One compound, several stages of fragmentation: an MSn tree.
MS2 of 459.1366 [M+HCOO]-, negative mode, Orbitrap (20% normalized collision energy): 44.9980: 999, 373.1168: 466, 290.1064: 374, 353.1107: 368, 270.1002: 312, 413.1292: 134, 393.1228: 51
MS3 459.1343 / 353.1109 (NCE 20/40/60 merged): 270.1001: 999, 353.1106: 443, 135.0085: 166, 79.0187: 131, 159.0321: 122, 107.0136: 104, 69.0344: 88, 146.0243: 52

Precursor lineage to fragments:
C18H21F6N2O5-, minus CH5F3O2 gives C17H16F3N2O3-
FORMULA	C17H20F6N2O3
CLASS	Benzene and substituted derivatives / Benzoic acids and derivatives
SMILES	O=C(NCC1CCCCN1)c1cc(OCC(F)(F)F)ccc1OCC(F)(F)F
NAME	flecainide
